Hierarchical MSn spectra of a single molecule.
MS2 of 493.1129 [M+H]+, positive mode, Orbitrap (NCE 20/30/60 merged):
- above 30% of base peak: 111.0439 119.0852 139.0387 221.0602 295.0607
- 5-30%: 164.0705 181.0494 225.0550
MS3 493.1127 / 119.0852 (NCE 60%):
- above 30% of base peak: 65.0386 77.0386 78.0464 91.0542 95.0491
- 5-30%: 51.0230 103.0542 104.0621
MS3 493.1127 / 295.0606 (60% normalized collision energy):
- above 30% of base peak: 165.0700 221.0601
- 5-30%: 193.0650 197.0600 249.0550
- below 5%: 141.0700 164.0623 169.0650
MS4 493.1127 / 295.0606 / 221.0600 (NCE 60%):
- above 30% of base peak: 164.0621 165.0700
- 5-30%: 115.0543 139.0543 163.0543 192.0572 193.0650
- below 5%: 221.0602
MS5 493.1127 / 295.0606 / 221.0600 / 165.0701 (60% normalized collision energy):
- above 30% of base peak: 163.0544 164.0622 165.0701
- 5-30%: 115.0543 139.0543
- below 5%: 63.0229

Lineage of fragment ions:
C26H21O10+, minus C9H10O5 gives C17H11O5+, minus C2H2O3 gives C15H9O2+, minus C2O2 gives C13H9+
Molecular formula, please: C26H20O10
Which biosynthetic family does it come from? Shikimates and Phenylpropanoids > Lignans
Substance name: Salvianolic acid C
Translate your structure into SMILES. O=C(C=Cc1ccc(O)c2oc(-c3ccc(O)c(O)c3)cc12)OC(Cc1ccc(O)c(O)c1)C(=O)O
Dominant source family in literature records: Lamiaceae
